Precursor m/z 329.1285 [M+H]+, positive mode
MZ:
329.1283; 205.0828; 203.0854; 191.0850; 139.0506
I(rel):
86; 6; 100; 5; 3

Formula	C13H20N4O4S
Fragments	203.0854 C8H15N2O2S+; 191.0850 C7H15N2O2S+
Smiles	Cc1cc(NC(=O)CN2CCN(S(=O)(=O)C3CC3)CC2)no1
Instrument	Bruker timsTOF Pro 2
Collision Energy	20 eV
Ccs	177.8
